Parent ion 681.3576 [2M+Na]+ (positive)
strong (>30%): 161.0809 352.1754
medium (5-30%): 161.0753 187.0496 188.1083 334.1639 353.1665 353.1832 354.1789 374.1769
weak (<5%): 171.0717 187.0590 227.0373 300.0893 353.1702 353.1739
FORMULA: C17H23N5O2
FRAGMENTS: 352.1754 C17H23N5NaO2+, 334.1639 C17H21N5NaO+, 188.1083 C12H14NO+, 187.0590 C7H8N4NaO+
NAME: 3-[1-(2-methoxy-5-methylphenyl)ethyl]-1-{2-[(pyrimidin-2-yl)amino]ethyl}urea
SMILES: c1ccnc(NCCNC(=O)NC(C)c2cc(C)ccc2OC)n1
INSTRUMENT: Bruker timsTOF Pro 2
COLLISION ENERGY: 60 eV
CCS: 248.3
